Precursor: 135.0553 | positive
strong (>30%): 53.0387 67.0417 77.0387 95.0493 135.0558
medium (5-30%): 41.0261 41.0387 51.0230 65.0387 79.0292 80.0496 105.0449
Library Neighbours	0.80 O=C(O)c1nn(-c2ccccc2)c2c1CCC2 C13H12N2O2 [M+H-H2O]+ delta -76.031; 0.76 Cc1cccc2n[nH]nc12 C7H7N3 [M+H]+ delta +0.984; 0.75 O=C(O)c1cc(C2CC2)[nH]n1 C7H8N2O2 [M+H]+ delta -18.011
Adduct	[M+H-H2O]+
Neutral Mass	152.0586
Formula	C7H8N2O2
Smiles	O=C(O)c1n[nH]c2c1CCC2
Instrument	Orbitrap ID-X
Collision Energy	45% (normalized)
